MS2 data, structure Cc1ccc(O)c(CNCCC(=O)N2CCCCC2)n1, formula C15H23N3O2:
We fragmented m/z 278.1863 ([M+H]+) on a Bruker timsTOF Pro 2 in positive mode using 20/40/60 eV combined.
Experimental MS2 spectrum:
- high (over 30%): 122.0607, 140.1077, 157.1346, 278.1873
- mid (5 to 30%): 86.0969, 94.0657, 139.0871, 151.0874
Collision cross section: 168.4
